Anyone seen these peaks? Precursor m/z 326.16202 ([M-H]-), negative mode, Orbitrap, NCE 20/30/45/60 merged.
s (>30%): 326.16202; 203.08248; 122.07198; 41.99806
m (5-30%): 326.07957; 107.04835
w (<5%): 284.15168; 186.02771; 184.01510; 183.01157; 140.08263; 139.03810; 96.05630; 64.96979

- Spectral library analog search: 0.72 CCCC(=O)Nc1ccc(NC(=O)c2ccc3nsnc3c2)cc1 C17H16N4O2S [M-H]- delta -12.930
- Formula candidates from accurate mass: C17H21N5O2 (-0.7 ppm), C17H29NOS2 (+0.7 ppm), C14H25ClF3N3 (+1.2 ppm), C12H24F3N5S (-3.5 ppm); 14 CHNOPSFCl formulas within 5 ppm
- What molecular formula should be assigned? C17H21N5O2
- Product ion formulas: 284.15168 C15H18N5O-; 203.08248 C11H11N2O2-; 122.07198 C6H8N3-; 107.04835 C5H5N3-; 41.99806 CNO-
- Hallmark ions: 41.99806 = cyanate
- In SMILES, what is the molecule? CCc1nc(C(C)NC(=O)c2ccc3c(c2)CCN3C(C)=O)n[nH]1
